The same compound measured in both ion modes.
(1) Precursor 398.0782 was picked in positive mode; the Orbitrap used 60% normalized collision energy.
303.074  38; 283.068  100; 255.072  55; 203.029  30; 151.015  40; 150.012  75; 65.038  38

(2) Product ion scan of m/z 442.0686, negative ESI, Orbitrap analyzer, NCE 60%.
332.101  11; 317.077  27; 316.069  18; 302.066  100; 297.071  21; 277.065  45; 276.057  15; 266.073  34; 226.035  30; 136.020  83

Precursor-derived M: 397.0709 from 398.0782 as [M+H]+; 397.0704 from 442.0686 as [M+HCOO]-.
Q: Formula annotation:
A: C17H14F3N3O3S
Q: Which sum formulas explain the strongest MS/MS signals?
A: from the [M+H]+ precursor, 303.074 C16H10F3N2O+; 283.068 C16H9F2N2O+
Q: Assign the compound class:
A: Pyrazoles
Q: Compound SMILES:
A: COc1ccc(-c2cc(C(F)F)nn2-c2ccc(S(N)(=O)=O)cc2)cc1F
Q: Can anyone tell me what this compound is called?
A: Deracoxib
